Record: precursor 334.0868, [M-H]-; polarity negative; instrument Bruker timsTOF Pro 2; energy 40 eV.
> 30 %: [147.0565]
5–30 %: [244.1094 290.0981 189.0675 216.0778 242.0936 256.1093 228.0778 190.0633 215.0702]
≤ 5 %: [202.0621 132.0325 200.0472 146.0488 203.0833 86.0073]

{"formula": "C15H17N3O4S", "smiles": "Cn1c(=O)[nH]c2ccc(C(=O)NC3(C(=O)O)CCSCC3)cc21"}
